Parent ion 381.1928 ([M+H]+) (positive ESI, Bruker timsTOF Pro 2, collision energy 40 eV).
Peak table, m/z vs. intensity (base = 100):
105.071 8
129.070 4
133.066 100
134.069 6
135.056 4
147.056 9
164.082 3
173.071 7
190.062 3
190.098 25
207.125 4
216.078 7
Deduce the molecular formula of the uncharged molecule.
C21H24N4O3
Can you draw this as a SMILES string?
NC(=O)c1cccnc1N1CCN(C(=O)CC2OCCc3ccccc32)CC1
